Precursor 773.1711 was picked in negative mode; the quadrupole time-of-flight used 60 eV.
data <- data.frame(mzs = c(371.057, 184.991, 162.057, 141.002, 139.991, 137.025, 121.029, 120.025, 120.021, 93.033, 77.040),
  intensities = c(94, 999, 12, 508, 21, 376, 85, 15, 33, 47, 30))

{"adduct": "[2M-H]-", "formula": "C18H17N3O5S", "precursor_ion": "C36H33N6O10S2-", "fragments": "184.991 C7H5O4S-, 141.002 C6H5O2S-, 121.029 C7H5O2-, 93.033 C6H5O-", "smiles": "Cc1c(NS(=O)(=O)c2ccc(C(=O)O)cc2)c(=O)n(-c2ccccc2)n1C"}
